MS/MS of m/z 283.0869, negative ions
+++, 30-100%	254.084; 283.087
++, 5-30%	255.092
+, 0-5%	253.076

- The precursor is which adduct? [M-H]-
- Which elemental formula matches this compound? C19H12N2O
- Exercise: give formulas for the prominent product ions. 255.092 C18H11N2-; 254.084 C18H10N2-; 253.076 C18H9N2-
- Detected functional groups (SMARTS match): aldehyde; benzene ring; indole
- State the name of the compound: FICZ
- What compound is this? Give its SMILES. O=Cc1c2[nH]c3ccccc3c2cc2[nH]c3ccccc3c12
- Which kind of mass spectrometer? Orbitrap ID-X
- Collision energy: merged NCE 20/45/60
